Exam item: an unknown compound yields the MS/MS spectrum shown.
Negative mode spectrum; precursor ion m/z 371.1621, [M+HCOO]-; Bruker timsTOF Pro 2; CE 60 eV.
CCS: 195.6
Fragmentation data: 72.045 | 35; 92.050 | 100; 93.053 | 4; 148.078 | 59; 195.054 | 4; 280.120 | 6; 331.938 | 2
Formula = C19H22N2O3
Smiles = CCOCc1cccc(NC(=O)c2cccc(NC(=O)CC)c2)c1
